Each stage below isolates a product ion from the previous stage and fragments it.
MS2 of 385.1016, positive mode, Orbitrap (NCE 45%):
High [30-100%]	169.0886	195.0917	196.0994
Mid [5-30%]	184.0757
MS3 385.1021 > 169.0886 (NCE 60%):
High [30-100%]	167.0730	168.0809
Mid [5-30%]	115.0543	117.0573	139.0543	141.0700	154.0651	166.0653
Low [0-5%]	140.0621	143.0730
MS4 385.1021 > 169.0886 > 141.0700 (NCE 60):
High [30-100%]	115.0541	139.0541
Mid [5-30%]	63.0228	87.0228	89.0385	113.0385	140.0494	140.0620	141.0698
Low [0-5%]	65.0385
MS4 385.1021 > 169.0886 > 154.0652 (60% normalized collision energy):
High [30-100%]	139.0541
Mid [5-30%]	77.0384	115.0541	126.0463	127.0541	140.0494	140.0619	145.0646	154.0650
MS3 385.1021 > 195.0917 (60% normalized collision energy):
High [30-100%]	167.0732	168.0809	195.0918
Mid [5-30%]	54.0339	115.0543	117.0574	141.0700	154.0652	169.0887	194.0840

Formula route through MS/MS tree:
C20H18FN2O3S+ -(C7H7FO3S)-> C13H11N2+
Question: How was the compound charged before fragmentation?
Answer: [M+H]+
Question: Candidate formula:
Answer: C20H17FN2O3S
Question: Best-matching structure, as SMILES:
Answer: COc1ccc(F)cc1S(=O)(=O)N1CCc2cc(-c3ccncc3)ccc21
